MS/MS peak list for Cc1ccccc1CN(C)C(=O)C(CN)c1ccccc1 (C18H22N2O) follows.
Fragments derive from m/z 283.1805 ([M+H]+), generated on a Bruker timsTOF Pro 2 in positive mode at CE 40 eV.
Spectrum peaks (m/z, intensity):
# > 30 %
105.071
# 5–30 %
103.055, 79.056, 77.040
# ≤ 5 %
120.082, 91.055
Ion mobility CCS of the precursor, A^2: 170.3
